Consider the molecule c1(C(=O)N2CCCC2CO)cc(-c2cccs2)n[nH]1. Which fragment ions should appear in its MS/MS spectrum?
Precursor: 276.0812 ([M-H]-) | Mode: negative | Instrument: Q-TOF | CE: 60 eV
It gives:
strong (>30%): 65.0151 107.9910 146.9902 149.0181
medium (5-30%): 64.0071 82.9958 94.9951 118.9938 118.9965 148.0096 174.0138 176.0062 246.0685
weak (<5%): 81.9754 107.0608
